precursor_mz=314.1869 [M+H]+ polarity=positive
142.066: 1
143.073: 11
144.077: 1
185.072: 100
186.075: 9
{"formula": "C18H23N3O2", "smiles": "CCCC1CN(C(=O)NCc2ccc3ncccc3c2)CCO1", "instrument": "Bruker timsTOF Pro 2", "collision_energy": "40 eV", "ccs": "187.8"}
